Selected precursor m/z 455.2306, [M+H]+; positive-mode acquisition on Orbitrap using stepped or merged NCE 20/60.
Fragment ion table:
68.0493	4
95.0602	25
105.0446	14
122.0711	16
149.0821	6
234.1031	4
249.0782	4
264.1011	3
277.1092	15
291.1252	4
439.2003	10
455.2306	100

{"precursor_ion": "C25H27N8O+", "formula": "C25H26N8O", "rdbe": "17", "smiles": "CCc1cc(C(N)=O)ccc1-n1nc(C(C)C)c2c(-n3cnc(-c4cnn(C)c4)c3)ccnc21"}
